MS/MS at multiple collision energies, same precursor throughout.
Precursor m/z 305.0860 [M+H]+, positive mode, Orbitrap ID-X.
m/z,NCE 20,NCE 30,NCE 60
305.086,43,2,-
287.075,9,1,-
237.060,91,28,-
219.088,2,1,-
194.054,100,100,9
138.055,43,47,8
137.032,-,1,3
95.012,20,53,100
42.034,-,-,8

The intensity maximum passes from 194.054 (C6H7F3N3O+) at low energy to 95.012 (C5H3O2+) at high energy.
Fragments	237.060 C7H8F3N4O2+; 194.054 C6H7F3N3O+; 138.055 C7H8NO2+; 95.012 C5H3O2+
Formula	C11H11F3N4O3
Smiles	Cn1c(C(F)(F)F)nn(CCNC(=O)c2ccco2)c1=O
